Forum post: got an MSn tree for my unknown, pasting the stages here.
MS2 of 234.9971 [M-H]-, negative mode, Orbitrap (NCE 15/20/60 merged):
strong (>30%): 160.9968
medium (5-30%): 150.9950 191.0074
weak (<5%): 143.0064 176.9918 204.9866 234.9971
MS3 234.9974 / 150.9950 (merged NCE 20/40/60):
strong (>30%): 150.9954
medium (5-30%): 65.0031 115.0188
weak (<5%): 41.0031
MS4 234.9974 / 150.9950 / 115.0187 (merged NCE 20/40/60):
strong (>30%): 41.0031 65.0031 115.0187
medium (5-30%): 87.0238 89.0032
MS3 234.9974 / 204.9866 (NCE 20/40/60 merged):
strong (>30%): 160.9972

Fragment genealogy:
C9H6ClF2O3-, minus CH2F2O2 gives C8H4ClO-, minus ClH gives C8H3O-
C9H6ClF2O3-, minus CH2O gives C8H4ClF2O2-
{"formula": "C9H7ClF2O3", "smiles": "COc1ccc(Cl)cc1C(F)(F)C(=O)O"}
